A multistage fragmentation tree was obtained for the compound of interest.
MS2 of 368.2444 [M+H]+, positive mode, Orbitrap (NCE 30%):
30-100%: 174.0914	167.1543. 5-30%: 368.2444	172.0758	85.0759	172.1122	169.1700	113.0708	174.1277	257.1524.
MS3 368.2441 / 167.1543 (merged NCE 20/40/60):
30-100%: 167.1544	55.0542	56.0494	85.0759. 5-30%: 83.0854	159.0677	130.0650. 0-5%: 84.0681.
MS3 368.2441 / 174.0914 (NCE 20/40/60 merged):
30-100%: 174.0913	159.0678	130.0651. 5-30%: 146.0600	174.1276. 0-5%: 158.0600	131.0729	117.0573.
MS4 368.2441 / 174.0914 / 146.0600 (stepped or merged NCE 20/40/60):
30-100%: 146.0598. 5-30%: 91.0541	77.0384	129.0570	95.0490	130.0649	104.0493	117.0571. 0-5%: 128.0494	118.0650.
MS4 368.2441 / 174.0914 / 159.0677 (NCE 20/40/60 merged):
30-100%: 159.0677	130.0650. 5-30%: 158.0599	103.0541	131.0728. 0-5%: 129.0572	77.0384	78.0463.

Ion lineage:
C21H30N5O+, minus C11H11N3O gives C10H19N2+
What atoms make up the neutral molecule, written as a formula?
C21H29N5O
SMILES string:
CCc1ccc(-n2cc(C(=O)N3CCC(N4CCCCC4)CC3)nn2)cc1
